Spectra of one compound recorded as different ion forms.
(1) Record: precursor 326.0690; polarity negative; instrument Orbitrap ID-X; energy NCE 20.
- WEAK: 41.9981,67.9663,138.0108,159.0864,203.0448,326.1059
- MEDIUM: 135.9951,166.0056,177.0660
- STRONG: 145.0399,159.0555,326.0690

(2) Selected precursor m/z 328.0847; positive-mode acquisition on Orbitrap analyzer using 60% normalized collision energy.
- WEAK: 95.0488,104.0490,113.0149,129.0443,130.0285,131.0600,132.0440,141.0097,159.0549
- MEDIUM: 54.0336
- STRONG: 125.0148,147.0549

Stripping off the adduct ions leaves 327.0763 from 326.0690 as [M-H]-, 327.0774 from 328.0847 as [M+H]+.
- Elemental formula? C17H14ClN3O2
- Formula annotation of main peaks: from the [M+H]+ precursor, 147.0549 C8H7N2O+, 125.0148 C7H6Cl+, 113.0149 C6H6Cl+, 54.0336 C3H4N+
- Annotated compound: N-(4-chlorobenzyl)-2-(4-oxo-3(4H)-quinazolinyl)acetamide
- Top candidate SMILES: O=C(Cn1cnc2ccccc2c1=O)NCc1ccc(Cl)cc1
